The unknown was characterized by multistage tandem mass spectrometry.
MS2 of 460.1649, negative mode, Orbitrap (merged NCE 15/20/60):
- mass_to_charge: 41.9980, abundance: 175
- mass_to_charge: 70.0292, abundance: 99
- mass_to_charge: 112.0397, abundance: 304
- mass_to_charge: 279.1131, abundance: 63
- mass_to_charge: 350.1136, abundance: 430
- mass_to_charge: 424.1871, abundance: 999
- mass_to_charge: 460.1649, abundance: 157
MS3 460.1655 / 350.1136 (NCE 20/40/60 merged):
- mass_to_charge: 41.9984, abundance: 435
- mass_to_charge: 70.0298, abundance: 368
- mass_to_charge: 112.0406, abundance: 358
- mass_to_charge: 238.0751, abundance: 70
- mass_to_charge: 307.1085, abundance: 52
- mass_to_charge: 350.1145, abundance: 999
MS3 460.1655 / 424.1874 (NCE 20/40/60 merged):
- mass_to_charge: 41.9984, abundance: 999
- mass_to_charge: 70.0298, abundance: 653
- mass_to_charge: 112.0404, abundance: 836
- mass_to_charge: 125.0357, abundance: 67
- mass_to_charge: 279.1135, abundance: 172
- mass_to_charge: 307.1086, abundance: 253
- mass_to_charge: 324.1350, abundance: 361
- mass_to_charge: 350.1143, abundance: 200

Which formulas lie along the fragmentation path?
C23H27ClN3O5-, minus C4H11ClO gives C19H16N3O4-
C23H27ClN3O5-, minus ClH gives C23H26N3O5-
Question: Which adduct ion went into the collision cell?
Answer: [M+Cl]-
Question: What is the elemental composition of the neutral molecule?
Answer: C23H27N3O5
Question: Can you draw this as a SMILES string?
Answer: C1(=O)c2cccc(C#CCCCNC(=O)OC(C)(C)C)c2CN1C1CCC(=O)NC1=O
